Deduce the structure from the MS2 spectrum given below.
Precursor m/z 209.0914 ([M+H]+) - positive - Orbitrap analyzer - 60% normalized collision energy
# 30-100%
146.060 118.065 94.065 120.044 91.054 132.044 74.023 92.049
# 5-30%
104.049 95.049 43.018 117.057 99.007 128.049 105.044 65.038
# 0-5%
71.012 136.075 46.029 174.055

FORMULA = C10H12N2O3
NP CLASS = Amino acids and Peptides > Small peptides > Aminoacids
SMILES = Nc1ccccc1C(=O)CC(N)C(=O)O
NAME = kynurenine
REPORTED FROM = Homo sapiens
